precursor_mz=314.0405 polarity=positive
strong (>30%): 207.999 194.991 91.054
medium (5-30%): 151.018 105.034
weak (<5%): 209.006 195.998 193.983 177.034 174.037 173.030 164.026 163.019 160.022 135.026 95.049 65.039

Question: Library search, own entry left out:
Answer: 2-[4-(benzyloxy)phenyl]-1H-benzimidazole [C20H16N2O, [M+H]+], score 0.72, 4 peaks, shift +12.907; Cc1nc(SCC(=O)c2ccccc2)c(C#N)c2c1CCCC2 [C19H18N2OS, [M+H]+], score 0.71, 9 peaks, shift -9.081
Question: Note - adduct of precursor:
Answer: [M+H]+
Question: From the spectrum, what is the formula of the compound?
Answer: C17H12ClNOS
Question: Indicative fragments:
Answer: 105.034 = benzoyl
Question: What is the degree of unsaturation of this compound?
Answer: 12
Question: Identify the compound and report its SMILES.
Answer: O=C(CSc1ccnc2cc(Cl)ccc12)c1ccccc1
Question: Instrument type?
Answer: Orbitrap ID-X
Question: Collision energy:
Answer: NCE 60%
